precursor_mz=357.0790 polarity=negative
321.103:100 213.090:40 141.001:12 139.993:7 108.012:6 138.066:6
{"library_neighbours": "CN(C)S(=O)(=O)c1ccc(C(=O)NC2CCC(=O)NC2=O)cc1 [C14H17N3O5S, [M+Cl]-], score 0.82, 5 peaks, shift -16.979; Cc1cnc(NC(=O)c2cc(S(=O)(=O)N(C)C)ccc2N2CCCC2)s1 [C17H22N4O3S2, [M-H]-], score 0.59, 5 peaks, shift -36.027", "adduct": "[M+Cl]-", "neutral_mass": "322.1100", "formula": "C14H18N4O3S", "fragments": "321.103 C14H17N4O3S-", "rdbe": "8", "smiles": "Cc1cc(NC(=O)c2ccc(S(=O)(=O)N(C)C)cc2)n(C)n1", "instrument": "Orbitrap ID-X", "collision_energy": "merged NCE 20/30/60"}
